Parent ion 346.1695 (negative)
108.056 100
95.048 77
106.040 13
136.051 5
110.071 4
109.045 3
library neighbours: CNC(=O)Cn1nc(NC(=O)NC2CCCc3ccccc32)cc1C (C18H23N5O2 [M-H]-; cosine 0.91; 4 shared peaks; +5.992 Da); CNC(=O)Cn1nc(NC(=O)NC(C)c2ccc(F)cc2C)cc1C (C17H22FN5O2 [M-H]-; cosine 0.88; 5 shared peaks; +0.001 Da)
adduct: [M-H]-
formula: C17H22FN5O2
fragments: 136.051 C6H6N3O-; 110.071 C5H8N3-; 108.056 C5H6N3-; 106.040 C5H4N3-
rdbe: 9
smiles: C(C(=O)NC)n1nc(NC(=O)NC(C)c2ccc(C)c(F)c2)cc1C
instrument: Bruker timsTOF Pro 2
collision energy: 60 eV
ccs: 200.7
